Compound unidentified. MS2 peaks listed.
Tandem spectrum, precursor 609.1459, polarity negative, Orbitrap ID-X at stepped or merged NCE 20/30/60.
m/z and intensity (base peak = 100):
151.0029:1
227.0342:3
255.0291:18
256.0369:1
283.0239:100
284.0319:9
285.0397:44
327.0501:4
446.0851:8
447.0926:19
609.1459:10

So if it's [M-H]-, the molecule itself is 609.1459 + 1.0073 = 610.1532 Da.
With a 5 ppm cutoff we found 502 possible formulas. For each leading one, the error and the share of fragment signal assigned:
C22H35N4O10PS2 -0.1 ppm, 98%
C27H35ClF3O6PS -0.1 ppm, 100%
C25H32ClN6O6PS +0.3 ppm, 100%
C29H27FN4O8S -0.3 ppm, 100%
C27H30O16 -0.3 ppm, 100%
Coverage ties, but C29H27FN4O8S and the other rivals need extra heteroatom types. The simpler C27H30O16 is right (-0.3 ppm; RDBE 13).
Assigned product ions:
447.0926 C21H19O11-, loss of an anhydrohexose (C6H10O5)
446.0851 C21H18O11-, loss of C6H11O5
327.0501 C17H11O7-, loss of C10H18O9
285.0397 C15H9O6-, loss of C12H20O10
284.0319 C15H8O6-, loss of C12H21O10
283.0239 C15H7O6-, loss of C12H22O10
255.0291 C14H7O5-, loss of C13H22O11
Structural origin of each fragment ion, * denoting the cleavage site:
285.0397 *Oc1cc(O)c2c(=O)c(O*)c(-c3ccc(O)cc3)oc2c1
284.0319 *Oc1cc(O)c2c(=O)c(O*)c(-c3ccc(O)cc3)oc2c1
283.0239 *Oc1cc(O)c2c(=O)c(O*)c(-c3ccc(O)cc3)oc2c1
Identified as O=c1c(OC2OC(CO)C(O)C(O)C2O)c(-c2ccc(O)cc2)oc2cc(OC3OC(CO)C(O)C(O)C3O)cc(O)c12 (molecular formula C27H30O16).
